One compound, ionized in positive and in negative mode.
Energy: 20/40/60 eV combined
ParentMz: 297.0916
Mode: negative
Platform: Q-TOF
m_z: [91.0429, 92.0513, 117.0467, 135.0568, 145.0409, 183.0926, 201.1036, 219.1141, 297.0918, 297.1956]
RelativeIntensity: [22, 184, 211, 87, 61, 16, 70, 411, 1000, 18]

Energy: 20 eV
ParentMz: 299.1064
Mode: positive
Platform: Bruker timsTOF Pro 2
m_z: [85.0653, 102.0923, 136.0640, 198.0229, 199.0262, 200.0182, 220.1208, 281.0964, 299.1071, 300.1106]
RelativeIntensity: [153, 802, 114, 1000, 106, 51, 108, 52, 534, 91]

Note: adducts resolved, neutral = 298.0989 from 297.0916 as [M-H]-, 298.0991 from 299.1064 as [M+H]+.
Predicted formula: C13H18N2O4S. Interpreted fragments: from the [M+H]+ precursor, 220.1208 C12H16N2O2+; 198.0229 C8H8NO3S+; 136.0640 C7H8N2O+; 102.0923 C5H12NO+; 85.0653 C5H9O+. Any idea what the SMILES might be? CS(=O)(=O)Nc1ccccc1C(=O)NCC1CCCO1.
